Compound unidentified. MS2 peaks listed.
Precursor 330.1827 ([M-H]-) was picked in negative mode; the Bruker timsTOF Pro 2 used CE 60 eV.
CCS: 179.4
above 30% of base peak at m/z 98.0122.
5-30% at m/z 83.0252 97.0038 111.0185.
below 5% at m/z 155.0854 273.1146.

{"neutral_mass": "331.1896", "precursor_ion": "C18H24N3O3-", "fragments": "111.0185 C4H3N2O2-, 98.0122 C3H2N2O2-, 97.0038 C3HN2O2-", "formula": "C18H25N3O3", "rdbe": "8", "groups": "amide, imide, urea, benzene ring", "smiles": "CN(C)C(=O)c1cccc(CCN2C(=O)NC(C(C)(C)C)C2=O)c1"}
